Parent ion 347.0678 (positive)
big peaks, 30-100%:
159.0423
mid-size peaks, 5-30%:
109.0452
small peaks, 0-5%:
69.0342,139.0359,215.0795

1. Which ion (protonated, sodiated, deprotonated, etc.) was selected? [M+H]+
2. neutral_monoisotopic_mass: 346.0599
3. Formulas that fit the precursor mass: C14H13F3N2O3S (+1.8 ppm), C13H12F2N2O7 (-2.1 ppm), C14H16F2N2O2S2 (-4.6 ppm), C13H16Cl2F4N2 (-6.2 ppm), C16H11F5O3 (-6.7 ppm); 127 CHNOPSFCl formulas within 10 ppm
4. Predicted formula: C14H13F3N2O3S
5. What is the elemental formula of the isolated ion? C14H14F3N2O3S+
6. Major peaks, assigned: 159.0423 C8H6F3+; 109.0452 C7H6F+
7. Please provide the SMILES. O=S(=O)(Cc1ccc(C(F)(F)F)cc1)Cc1noc(C2CC2)n1
8. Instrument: Bruker timsTOF Pro 2
9. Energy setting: 40 eV
10. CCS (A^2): 166.3
